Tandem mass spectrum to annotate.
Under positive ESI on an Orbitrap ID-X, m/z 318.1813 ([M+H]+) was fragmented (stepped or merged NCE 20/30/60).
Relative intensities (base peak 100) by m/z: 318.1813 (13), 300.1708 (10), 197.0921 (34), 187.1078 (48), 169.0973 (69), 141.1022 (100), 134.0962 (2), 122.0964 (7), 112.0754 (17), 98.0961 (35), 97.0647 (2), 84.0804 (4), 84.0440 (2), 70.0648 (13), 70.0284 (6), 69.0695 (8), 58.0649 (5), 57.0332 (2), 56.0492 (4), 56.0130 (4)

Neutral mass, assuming [M+H]+: 318.1813 - 1.0073 = 317.1740 Da.
Formula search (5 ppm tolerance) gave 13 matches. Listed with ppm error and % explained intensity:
C17H23N3O3 +0.3 ppm, 100%
C10H23N9OS -1.9 ppm, 59%
C12H24ClN7O +3.0 ppm, 57%
C14H24FN3O4 -3.3 ppm, 97%
C11H24N7O2P +3.5 ppm, 75%
Taking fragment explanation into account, C17H23N3O3 ranks highest (+0.3 ppm; RDBE 8).
Diagnostic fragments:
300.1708 C17H22N3O2+, loss of water (H2O)
197.0921 C9H13N2O3+, loss of C8H11N
169.0973 C8H13N2O2+, loss of C9H11NO
141.1022 C7H13N2O+, loss of C10H11NO2
122.0964 C8H12N+, loss of C9H12N2O3
112.0754 C6H10NO+, loss of C11H14N2O2
98.0961 C6H12N+, loss of C11H12N2O3
70.0648 C4H8N+, loss of C13H16N2O3
69.0695 C5H9+, loss of C12H15N3O3
Likely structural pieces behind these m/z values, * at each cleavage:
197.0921 *C(=O)CN1C(=O)NC(CC)(CC)C1=O
169.0973 *CN1C(=O)NC(CC)(CC)C1=O
122.0964 *Nc1cc(C)cc(C)c1
69.0695 *C(*)(CC)CC
The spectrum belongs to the C17H23N3O3 compound C1(=O)N(CC(=O)Nc2cc(C)cc(C)c2)C(=O)NC1(CC)CC.
